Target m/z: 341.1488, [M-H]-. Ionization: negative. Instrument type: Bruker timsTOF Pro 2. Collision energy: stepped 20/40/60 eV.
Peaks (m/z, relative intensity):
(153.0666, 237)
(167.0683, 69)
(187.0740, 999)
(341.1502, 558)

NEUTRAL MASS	342.1555
CANDIDATE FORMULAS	C17H21F3N2O2 (+1.6 ppm), C14H23ClN6O2 (-3.0 ppm), C11H26N4O6S (-3.6 ppm), C14H22N4O6 (+6.3 ppm); 55 CHNOPSFCl formulas within 10 ppm
FORMULA	C17H21F3N2O2
FRAGMENTS	187.0740 C10H10F3-; 167.0683 C10H9F2-; 153.0666 C7H9N2O2-
SMILES	CC(C)(C(=O)NCCNC(=O)C1CC1)c1cccc(C(F)(F)F)c1
